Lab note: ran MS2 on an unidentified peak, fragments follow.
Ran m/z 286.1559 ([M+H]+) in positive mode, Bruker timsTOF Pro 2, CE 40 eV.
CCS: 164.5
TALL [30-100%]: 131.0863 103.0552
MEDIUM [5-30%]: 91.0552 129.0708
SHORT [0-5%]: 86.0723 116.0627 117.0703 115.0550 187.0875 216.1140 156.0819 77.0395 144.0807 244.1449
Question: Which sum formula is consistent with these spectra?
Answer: C16H19N3O2
Question: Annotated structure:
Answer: CC(=O)NCCc1noc(C2(c3ccccc3)CCC2)n1
Question: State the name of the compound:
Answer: N-{2-[5-(1-phenylcyclobutyl)-1,2,4-oxadiazol-3-yl]ethyl}acetamide
